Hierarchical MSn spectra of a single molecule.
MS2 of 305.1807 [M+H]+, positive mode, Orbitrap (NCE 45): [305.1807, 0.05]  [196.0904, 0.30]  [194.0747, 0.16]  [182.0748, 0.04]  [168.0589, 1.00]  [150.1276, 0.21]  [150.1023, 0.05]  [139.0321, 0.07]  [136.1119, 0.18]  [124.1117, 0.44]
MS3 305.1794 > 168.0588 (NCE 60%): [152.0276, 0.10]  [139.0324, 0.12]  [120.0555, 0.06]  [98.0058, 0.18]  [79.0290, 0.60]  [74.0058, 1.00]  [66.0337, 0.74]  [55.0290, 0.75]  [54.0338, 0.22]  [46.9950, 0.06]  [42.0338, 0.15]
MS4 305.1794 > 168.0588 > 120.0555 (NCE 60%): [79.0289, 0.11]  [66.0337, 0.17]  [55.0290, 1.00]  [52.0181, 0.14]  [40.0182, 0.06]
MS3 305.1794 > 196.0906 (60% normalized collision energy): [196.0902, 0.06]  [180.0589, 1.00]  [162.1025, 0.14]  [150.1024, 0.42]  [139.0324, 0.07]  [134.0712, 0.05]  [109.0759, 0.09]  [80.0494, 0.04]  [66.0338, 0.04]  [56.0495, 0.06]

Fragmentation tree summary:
C16H25N4S+ -(C9H15N)-> C7H10N3S+ -(CH4S)-> C6H6N3+
C16H25N4S+ -(C7H11N)-> C9H14N3S+
FORMULA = C16H24N4S
SMILES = CSc1nc(C)cc(N2CC(N3CC4CCCC4C3)C2)n1
